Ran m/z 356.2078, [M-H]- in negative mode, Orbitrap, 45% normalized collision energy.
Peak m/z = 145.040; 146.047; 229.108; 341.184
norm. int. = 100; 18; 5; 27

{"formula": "C19H27N5O2", "smiles": "C(c1nc2ccc(OC)cc2[nH]1)N1CCN(CC(=O)N2CCCC2)CC1"}
